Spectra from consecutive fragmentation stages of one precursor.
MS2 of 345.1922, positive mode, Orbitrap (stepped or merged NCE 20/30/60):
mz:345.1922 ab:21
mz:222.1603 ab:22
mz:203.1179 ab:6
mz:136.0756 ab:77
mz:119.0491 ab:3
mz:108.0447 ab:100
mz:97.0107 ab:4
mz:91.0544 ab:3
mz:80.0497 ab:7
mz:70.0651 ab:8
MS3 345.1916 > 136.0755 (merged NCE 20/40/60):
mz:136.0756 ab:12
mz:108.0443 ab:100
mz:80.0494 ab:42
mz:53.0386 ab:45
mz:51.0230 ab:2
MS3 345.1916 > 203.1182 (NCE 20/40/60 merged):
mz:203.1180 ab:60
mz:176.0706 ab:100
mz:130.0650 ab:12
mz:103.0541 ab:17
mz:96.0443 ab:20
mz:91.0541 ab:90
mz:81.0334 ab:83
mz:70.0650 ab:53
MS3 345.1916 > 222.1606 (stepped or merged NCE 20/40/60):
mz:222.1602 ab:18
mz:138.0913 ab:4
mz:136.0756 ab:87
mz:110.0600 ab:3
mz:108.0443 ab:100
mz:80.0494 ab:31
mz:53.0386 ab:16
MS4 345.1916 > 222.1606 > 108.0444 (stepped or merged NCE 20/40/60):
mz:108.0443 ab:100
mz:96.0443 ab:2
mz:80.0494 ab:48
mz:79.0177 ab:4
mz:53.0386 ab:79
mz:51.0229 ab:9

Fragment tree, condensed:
C18H25N4O3+ -(C10H15N3O2)-> C8H10NO+
C18H25N4O3+ -(C6H10N2O2)-> C12H15N2O+
C18H25N4O3+ -(C6H5NO2)-> C12H20N3O+ -(C6H14N2)-> C6H6NO+
Which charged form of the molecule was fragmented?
[M+H]+
Chemical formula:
C18H24N4O3
Q: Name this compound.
3-{1-[(6-ETHOXYPYRIDIN-3-YL)METHYL]PYRROLIDIN-3-YL}-1-[(FURAN-2-YL)METHYL]UREA
Which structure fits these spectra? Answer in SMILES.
CCOc1ccc(CN2CCC(NC(=O)NCc3ccco3)C2)cn1
